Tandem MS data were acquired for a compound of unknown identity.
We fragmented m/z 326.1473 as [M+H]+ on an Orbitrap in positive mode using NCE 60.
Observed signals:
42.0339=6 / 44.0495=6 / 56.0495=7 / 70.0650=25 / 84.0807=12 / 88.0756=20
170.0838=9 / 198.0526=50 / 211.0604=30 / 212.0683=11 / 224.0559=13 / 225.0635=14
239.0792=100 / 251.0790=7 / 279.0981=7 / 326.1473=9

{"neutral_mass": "325.1402", "precursor_ion": "C16H19F3N3O+", "fragments": "239.0792 C12H10F3N2+, 225.0635 C11H8F3N2+, 224.0559 C11H7F3N2+, 198.0526 C10H7F3N+, 170.0838 C11H10N2+, 88.0756 C4H10NO+, 84.0807 C5H10N+, 70.0650 C4H8N+", "formula": "C16H18F3N3O", "smiles": "c1(N2CCN(CCO)CC2)ccnc2cc(C(F)(F)F)ccc12"}
